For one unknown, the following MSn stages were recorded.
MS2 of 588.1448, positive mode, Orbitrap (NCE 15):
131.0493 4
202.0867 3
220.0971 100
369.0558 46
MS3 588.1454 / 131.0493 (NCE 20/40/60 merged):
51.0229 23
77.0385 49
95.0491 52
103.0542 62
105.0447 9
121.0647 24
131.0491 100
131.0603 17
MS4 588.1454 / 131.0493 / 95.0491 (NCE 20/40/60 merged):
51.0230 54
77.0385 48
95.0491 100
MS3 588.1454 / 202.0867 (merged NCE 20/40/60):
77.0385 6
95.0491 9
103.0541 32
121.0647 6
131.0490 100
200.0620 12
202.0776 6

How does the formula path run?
C32H28Cl2N3O4+, minus C23H21Cl2N3O3 gives C9H7O+, minus C3 gives C6H7O+
C32H28Cl2N3O4+, minus C20H16Cl2N2O2 gives C12H12NO2+
What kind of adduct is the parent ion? [M+H]+
Formula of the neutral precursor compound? C32H27Cl2N3O4
Compound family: Organoheterocyclic compounds > Azoles > Pyrazoles
2D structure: COc1ccc2cc(-c3cc(-c4cc(Cl)cc(Cl)c4)nn3C(C)c3ccc(C(=O)NCCC(=O)O)cc3)ccc2c1
